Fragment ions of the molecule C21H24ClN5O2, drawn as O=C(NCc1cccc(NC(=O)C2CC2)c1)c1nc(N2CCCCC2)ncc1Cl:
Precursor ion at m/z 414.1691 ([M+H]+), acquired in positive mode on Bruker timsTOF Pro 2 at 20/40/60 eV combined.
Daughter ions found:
above 30% of base peak: 132.045 [C8H6NO+] 146.061 [C9H8NO+] 174.092 [C11H12NO+] 414.171 [C21H25ClN5O2+]
5-30%: 91.055 [C7H7+] 106.066 [C7H8N+] 117.058 [C8H7N+] 118.066 [C8H8N+] 128.057 129.070 130.067 [C9H8N+] 131.073 [C9H9N+] 132.081 [C9H10N+] 146.097 [C10H12N+] 156.081 [C11H10N+] 159.069 196.062 239.070 [C10H12ClN4O+]
below 5%: 131.086 241.074
